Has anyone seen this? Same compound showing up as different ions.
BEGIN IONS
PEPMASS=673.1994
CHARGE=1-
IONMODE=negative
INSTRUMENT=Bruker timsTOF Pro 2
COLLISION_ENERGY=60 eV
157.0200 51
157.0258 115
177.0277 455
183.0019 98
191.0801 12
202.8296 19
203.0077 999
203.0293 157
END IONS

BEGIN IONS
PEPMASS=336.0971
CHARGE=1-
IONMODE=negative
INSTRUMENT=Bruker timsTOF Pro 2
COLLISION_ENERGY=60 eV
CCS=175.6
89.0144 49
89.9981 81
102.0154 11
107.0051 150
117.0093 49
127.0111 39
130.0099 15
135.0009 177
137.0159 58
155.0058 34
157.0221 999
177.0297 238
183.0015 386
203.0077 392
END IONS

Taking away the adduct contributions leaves 337.1033 from 673.1994 as [2M-H]-, 337.1044 from 336.0971 as [M-H]-.
Q: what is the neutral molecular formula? C16H14F3N3O2. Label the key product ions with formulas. from the [2M-H]- precursor, 203.0077 C7H2F3N2O2-; 177.0277 C6H4F3N2O-. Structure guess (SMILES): O=C(NCC1Cc2ccccc21)Nc1cc(C(F)(F)F)c[nH]c1=O.
